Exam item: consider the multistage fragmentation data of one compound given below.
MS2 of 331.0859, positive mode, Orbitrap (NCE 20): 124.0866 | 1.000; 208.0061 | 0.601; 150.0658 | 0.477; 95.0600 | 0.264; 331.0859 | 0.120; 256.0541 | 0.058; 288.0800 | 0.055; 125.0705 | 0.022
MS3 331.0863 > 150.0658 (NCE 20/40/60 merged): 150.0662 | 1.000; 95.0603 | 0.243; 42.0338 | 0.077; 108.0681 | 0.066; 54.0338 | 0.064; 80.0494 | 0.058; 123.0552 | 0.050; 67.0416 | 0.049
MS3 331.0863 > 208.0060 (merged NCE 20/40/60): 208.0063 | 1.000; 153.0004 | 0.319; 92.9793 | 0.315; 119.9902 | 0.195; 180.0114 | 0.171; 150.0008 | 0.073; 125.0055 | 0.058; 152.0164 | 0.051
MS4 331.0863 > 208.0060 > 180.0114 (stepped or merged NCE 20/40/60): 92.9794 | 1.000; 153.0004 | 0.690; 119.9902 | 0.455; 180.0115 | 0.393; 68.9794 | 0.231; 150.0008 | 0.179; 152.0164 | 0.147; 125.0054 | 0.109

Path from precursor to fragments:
C15H15N4O3S+ -(C8H7NO2S)-> C7H8N3O+
C15H15N4O3S+ -(C6H9N3)-> C9H6NO3S+ -(CO)-> C8H6NO2S+
adduct	[M+H]+
formula	C15H14N4O3S
smiles	COC(=O)c1cc2[nH]c(C(=O)N3Cc4cnn(C)c4C3)cc2s1
